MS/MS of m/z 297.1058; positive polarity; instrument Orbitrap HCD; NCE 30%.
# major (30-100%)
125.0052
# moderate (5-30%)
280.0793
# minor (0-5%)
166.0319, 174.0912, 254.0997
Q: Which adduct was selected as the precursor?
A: [M+H-H2O]+
Q: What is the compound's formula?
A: C17H18N2O2S
Q: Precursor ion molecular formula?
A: C17H17N2OS+
Q: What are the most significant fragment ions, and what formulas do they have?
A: 280.0793 C17H14NOS+; 125.0052 C6H5OS+
Q: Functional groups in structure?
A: amide; alcohol; benzene ring; indole; thiophene
Q: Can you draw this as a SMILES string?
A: c1cccc2c1c(C(O)CNC(=O)c1cc(C)cs1)cn2C
